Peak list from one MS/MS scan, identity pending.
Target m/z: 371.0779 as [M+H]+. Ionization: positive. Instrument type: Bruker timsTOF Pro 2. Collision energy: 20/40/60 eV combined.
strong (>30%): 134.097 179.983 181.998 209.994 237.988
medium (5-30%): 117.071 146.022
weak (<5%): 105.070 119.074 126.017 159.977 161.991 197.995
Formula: C17H14ClF3N2O2
Smiles: O=C(Cn1cc(C(F)(F)F)cc(Cl)c1=O)N1CCc2ccccc2C1
